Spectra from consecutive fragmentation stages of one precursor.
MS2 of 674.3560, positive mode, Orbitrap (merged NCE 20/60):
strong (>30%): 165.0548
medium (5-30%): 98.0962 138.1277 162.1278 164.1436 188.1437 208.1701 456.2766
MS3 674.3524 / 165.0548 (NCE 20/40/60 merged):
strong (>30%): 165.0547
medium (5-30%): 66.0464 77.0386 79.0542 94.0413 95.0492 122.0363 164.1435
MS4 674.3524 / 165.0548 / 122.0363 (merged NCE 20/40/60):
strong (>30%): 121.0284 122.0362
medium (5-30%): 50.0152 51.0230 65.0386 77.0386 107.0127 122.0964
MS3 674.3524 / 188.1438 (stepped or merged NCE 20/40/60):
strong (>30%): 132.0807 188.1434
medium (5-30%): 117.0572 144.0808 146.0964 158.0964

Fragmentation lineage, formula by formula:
C36H52NO11+, minus C27H43NO8 gives C9H9O3+, minus C2H3O gives C7H6O2+
C36H52NO11+, minus C23H34O11 gives C13H18N+
{"adduct": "[M+H]+", "formula": "C36H51NO11", "class": "Lipids and lipid-like molecules > Steroids and steroid derivatives > Steroidal alkaloids", "smiles": "COc1ccc(C(=O)OC2CCC3(C)C4CCC5C6(O)CC(O)C7(O)C(CN8CC(C)CCC8C7(C)O)C6(O)CC53OC24O)cc1OC", "name": "veratridine", "reported_from": "Zieria smithii, Zanthoxylum ovalifolium, Xanthorrhoea preissii and others"}
